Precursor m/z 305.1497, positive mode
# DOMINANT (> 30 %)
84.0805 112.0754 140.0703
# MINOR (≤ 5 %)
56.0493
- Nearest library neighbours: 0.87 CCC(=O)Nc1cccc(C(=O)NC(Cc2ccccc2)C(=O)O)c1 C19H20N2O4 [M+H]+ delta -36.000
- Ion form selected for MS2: [M+H]+
- Formula: C16H20N2O4
- Identify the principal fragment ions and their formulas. 140.0703 C7H10NO2+; 112.0754 C6H10NO+; 84.0805 C5H10N+
- Substructures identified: carboxylic acid; amide; lactam; benzene ring
- Give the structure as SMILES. CN(Cc1ccc(C(=O)O)cc1)C(=O)CN1CCCCC1=O
- Which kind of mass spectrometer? Orbitrap ID-X
- CE: NCE 15/20/60 merged
